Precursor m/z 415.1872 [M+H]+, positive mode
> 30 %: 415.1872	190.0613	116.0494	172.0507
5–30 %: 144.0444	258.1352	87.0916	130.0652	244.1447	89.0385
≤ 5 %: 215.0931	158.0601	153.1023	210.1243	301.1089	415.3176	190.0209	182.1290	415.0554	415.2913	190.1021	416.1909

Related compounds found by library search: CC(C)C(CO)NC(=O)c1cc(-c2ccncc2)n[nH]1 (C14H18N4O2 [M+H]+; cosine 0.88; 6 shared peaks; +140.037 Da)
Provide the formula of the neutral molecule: C23H22N6O2
Which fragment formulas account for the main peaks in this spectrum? 190.0613 C9H8N3O2+, 172.0507 C9H6N3O+, 116.0494 C8H6N+
RDB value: 16
Identify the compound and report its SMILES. O=C(Cc1c[nH]c2ccccc12)N1CCN(C(=O)c2cc(-c3ccncc3)n[nH]2)CC1
Structure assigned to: 2-(1H-INDOL-3-YL)-1-{4-[5-(PYRIDIN-4-YL)-1H-PYRAZOLE-3-CARBONYL]PIPERAZIN-1-YL}ETHAN-1-ONE
Which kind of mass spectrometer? Orbitrap ID-X
CE: NCE 20/45/60 merged
